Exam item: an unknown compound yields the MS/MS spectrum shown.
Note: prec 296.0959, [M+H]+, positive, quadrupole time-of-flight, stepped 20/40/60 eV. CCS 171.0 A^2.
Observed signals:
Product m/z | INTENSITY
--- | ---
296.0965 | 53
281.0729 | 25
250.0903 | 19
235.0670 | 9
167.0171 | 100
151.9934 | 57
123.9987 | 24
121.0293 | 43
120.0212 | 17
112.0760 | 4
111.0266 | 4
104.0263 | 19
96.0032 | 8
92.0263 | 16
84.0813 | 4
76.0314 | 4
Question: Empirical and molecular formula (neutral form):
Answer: C14H17NO4S
Question: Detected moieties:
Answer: carboxylic acid, amide, benzene ring, pyrrolidine
Question: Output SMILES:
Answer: O=S(C)c1ccc(C(=O)N2CCC(C)(C(=O)O)C2)cc1
Question: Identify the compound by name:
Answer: 1-(4-methanesulfinylbenzoyl)-3-methylpyrrolidine-3-carboxylic acid
